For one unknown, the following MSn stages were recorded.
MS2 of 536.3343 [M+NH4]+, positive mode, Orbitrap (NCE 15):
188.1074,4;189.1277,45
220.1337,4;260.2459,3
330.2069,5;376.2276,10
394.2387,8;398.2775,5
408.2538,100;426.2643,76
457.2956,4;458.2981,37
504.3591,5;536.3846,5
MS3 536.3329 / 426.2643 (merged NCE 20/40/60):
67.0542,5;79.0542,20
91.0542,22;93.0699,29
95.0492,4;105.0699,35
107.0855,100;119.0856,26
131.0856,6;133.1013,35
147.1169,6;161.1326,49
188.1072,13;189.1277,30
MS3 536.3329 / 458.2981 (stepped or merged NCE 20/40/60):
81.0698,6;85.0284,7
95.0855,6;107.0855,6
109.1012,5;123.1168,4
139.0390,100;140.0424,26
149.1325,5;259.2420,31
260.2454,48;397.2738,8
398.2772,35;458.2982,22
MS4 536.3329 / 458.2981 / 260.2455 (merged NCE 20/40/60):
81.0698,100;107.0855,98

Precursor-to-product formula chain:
C28H46N3O7+, minus C2H10N2O3 gives C26H36NO4+
Formula: C28H42N2O7
Class: Macrolactams
Smiles: COC1CCC=C(C)C(=O)Nc2cc(O)cc(c2)CC(C)CC(OC)C(O)C(C)C=C(C)C1OC(N)=O
